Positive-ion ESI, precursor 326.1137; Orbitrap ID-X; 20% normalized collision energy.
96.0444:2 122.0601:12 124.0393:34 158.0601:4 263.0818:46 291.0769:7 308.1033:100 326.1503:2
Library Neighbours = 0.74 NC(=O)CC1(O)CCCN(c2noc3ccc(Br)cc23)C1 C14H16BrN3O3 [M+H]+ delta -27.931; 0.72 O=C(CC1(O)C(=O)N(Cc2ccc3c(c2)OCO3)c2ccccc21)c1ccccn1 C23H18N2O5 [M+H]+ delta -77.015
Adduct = [M+H]+
Neutral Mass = 325.1063
Formula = C17H15N3O4
Smiles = NC(=O)CN1C(=O)C(O)(CC(=O)c2ccccn2)c2ccccc21
Name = 2-{3-hydroxy-2-oxo-3-[2-oxo-2-(pyridin-2-yl)ethyl]-2,3-dihydro-1H-indol-1-yl}acetamide
